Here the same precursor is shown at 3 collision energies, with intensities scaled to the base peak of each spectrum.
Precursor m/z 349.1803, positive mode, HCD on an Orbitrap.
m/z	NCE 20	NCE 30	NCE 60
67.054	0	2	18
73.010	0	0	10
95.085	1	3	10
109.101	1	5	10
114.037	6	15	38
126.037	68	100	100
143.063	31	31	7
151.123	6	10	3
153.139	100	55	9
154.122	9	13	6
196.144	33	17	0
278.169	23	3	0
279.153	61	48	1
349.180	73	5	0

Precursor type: [M+H]+
Formula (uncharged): C16H24N6OS
Write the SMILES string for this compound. Cc1csc(CCNC(=O)CC2(Cn3cnnn3)CCCCC2)n1
